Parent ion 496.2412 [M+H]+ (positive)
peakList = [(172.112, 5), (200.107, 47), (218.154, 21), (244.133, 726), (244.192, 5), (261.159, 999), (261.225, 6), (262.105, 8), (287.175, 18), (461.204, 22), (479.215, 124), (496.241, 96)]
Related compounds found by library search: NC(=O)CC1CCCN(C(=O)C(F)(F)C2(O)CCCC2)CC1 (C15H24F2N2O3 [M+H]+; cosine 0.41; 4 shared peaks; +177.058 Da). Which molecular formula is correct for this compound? C25H32F3N3O4. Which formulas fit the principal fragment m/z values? 479.215 C25H30F3N2O4+; 261.159 C15H21N2O2+; 244.133 C15H18NO2+. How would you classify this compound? Indoles and derivatives / Indolecarboxylic acids and derivatives. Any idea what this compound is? Silodosin. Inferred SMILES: C(c1cc2c(c(C(N)=O)c1)N(CCCO)CC2)C(C)NCCOc1ccccc1OCC(F)(F)F. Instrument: Orbitrap ID-X. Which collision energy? 20% (normalized).
